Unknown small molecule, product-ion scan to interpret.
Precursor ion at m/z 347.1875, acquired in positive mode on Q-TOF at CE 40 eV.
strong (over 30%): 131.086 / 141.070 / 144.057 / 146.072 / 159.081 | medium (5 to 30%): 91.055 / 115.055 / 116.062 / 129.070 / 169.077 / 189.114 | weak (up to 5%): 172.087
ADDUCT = [M+H]+
FORMULA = C21H22N4O
SMILES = Cc1ccccc1C1CC1C(=O)N1CCN(c2ccc(C#N)cn2)CC1
